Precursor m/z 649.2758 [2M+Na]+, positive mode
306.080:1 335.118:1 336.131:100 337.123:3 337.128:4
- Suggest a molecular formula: C17H19N3O3
- Instrument: Bruker timsTOF Pro 2
- Which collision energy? 20 eV
- Collision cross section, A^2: 250.9
